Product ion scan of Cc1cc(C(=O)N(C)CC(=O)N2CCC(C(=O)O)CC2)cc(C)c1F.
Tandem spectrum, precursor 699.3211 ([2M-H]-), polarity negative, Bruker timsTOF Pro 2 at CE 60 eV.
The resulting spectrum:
strong (>30%): 128.0715
medium (5-30%): 305.1673 194.0992
weak (<5%): 220.0780 181.0980
Collision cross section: 261.2
